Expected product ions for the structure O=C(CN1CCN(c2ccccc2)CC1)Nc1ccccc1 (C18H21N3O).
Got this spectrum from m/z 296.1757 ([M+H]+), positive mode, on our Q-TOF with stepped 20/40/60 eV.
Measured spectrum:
70.065 189 C4H8N+
77.039 130 C6H5+
104.050 271 C7H6N+
117.057 31 C8H7N+
118.065 23 C8H8N+
120.081 43 C8H10N+
132.081 417 C9H10N+
145.077 27 C9H9N2+
159.092 23 C10H11N2+
160.100 174 C10H12N2+
175.124 999 C11H15N2+
296.176 596 C18H22N3O+
CCS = 174.1
